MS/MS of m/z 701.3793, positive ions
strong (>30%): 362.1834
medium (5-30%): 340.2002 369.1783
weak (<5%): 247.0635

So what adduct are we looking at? [2M+Na]+
Give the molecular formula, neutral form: C20H25N3O2
Which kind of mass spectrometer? Bruker timsTOF Pro 2
Which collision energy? 40 eV
Collision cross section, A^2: 248.1
